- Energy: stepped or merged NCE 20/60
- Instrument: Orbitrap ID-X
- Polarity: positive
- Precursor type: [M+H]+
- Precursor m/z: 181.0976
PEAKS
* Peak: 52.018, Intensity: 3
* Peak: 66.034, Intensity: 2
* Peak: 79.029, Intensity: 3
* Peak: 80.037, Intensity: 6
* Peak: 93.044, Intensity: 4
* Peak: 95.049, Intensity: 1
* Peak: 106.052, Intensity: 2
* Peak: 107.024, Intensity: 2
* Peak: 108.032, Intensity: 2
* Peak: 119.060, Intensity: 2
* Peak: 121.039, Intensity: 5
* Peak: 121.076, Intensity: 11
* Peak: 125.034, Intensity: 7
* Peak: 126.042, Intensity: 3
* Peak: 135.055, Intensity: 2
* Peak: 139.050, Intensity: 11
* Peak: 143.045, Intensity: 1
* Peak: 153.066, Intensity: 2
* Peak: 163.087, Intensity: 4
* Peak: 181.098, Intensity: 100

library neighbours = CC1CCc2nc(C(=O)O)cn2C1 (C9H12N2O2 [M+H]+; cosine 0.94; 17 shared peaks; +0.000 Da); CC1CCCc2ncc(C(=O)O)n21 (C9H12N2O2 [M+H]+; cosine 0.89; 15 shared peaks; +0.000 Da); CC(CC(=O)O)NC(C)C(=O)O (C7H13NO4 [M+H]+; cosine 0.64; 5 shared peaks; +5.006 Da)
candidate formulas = C9H12N2O2 (+2.5 ppm), C6H13FN2O3 (-3.9 ppm)
formula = C9H12N2O2
rdbe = 5
smiles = CC1CCCc2nc(C(=O)O)cn21
name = 5-Methyl-5H,6H,7H,8H-imidazo[1,2-a]pyridine-2-carboxylic acid
